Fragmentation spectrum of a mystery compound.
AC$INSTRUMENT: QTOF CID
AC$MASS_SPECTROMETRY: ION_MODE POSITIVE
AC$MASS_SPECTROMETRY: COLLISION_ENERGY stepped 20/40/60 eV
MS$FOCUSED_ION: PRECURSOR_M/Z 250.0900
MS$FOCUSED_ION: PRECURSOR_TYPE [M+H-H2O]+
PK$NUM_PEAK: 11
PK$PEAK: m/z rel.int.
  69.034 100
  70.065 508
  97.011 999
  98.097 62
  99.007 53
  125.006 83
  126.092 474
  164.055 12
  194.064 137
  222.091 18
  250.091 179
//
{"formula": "C13H17NO3S", "smiles": "CC(CN(C(=O)Cc1ccsc1)C1CC1)C(=O)O", "name": "3-[N-cyclopropyl-2-(thiophen-3-yl)acetamido]-2-methylpropanoic acid"}
